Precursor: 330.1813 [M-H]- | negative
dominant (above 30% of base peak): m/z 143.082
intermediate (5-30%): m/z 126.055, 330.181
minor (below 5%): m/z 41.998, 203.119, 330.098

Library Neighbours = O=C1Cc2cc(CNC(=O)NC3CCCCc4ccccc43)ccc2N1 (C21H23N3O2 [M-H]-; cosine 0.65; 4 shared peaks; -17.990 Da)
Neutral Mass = 331.1896
Formula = C18H25N3O3
Fragments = 143.082 C6H11N2O2-; 126.055 C6H8NO2-
Smiles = Cc1ccc2c(c1)C(NC(=O)NCC1CCC(C(N)=O)O1)C(C)C2
Instrument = Orbitrap ID-X
Collision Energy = 20% (normalized)
